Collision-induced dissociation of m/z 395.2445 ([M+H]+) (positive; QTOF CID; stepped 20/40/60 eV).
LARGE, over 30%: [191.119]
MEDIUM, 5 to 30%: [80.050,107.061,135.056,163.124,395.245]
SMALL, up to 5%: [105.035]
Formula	C23H30N4O2
Smiles	CC(C)Cn1ncc(C(=O)N2CCCN(C(=O)c3ccccc3)CC2)c1C1CC1
